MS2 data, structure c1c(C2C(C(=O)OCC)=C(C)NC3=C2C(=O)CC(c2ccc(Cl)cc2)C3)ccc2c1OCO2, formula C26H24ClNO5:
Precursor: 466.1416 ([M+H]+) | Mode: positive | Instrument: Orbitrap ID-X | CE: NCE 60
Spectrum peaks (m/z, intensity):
122.060 3
150.055 25
160.039 3
176.071 3
178.050 100
204.066 8
270.068 2
298.064 3
316.074 68
